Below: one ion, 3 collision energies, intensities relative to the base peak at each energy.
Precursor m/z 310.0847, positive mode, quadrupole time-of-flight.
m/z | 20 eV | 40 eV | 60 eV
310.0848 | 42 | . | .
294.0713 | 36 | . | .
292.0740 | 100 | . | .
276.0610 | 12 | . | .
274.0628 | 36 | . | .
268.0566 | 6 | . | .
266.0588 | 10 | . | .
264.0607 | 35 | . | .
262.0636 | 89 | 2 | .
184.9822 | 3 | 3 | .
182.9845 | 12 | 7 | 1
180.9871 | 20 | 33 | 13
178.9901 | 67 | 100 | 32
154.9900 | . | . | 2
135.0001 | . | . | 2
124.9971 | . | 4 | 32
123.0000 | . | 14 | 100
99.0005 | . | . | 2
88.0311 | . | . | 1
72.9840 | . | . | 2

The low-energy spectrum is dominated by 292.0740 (C15H15ClNO3+), the high-energy spectrum by 123.0000 (C7H4Cl+).
Q: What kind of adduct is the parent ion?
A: [M+H]+
Q: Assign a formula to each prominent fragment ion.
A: 292.0740 C15H15ClNO3+, 274.0628 C15H13ClNO2+, 262.0636 C14H13ClNO2+, 178.9901 C9H4ClO2+, 123.0000 C7H4Cl+
Q: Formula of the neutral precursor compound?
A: C15H16ClNO4
Q: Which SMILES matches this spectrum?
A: O=C(c1oc2ccccc2c1Cl)N1CCCC(O)(CO)C1
